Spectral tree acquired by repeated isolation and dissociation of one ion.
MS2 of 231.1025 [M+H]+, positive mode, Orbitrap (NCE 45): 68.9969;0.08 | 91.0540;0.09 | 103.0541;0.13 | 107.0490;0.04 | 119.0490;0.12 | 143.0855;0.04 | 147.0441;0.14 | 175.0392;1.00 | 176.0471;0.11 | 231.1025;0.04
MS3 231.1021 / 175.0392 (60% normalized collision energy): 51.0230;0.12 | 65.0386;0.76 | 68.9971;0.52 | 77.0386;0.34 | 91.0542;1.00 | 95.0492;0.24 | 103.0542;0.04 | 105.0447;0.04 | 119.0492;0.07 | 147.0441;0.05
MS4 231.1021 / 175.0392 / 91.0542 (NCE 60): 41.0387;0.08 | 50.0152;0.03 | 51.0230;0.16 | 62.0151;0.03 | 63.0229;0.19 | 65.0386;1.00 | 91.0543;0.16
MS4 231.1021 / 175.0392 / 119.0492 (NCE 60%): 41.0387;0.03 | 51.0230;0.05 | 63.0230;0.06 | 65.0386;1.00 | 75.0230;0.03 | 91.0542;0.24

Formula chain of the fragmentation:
C14H15O3+, minus C4H8 gives C10H7O3+, minus C2O2 gives C8H7O+
FORMULA	C14H14O3
CLASS	Phenylpropanoids and polyketides > Coumarins and derivatives > Hydroxycoumarins
NP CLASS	Shikimates and Phenylpropanoids / Coumarins
NAME	Demethylsuberosin
SMILES	CC(C)=CCc1cc2ccc(=O)oc2cc1O
REPORTED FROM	Angelica gigas, Brosimum rubescens and others
